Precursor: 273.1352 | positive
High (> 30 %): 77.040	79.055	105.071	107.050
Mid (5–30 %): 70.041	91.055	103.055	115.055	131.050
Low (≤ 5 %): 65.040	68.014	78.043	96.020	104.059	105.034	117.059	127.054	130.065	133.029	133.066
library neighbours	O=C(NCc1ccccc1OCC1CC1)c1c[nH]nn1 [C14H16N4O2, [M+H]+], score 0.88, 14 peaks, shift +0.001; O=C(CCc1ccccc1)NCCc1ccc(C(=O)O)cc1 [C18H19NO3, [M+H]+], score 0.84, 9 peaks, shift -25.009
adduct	[M+H]+
formula	C14H16N4O2
fragments	107.050 C7H7O+; 105.071 C8H9+; 91.055 C7H7+; 79.055 C6H7+; 77.040 C6H5+
diagnostic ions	91.055 = benzyl/tropylium; 77.040 = phenyl
name	N-[(2,3-dihydro-1-benzofuran-2-yl)methyl]-1-ethyl-1H-1,2,3-triazole-5-carboxamide
smiles	CCn1nncc1C(=O)NCC1Cc2ccccc2O1
instrument	Bruker timsTOF Pro 2
collision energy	60 eV
ccs	161.0
